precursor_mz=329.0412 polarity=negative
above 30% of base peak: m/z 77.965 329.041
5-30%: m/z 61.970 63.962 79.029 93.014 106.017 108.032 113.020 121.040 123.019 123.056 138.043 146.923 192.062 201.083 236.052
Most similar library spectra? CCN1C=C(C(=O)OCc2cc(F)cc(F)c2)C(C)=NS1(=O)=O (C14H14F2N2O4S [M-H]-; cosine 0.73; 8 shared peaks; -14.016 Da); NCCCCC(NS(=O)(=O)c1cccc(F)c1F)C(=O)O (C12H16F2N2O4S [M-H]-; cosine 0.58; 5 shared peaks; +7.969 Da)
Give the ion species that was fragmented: [M-H]-
Formula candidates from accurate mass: C13H12F2N2O4S (-0.3 ppm), C16H8F6O (+1.6 ppm), C21H8F2O2 (-2.3 ppm); 52 CHNOPSFCl formulas within 5 ppm
Molecular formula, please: C13H12F2N2O4S
Hydrogen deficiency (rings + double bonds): 8
Name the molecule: 2,5-DIFLUOROBENZYL 2,5-DIMETHYL-2H-1,2,6-THIADIAZINE-4-CARBOXYLATE 1,1-DIOXIDE
What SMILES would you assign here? CC1=NS(=O)(=O)N(C)C=C1C(=O)OCc1cc(F)ccc1F
MS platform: Orbitrap ID-X
CE: merged NCE 20/30/60
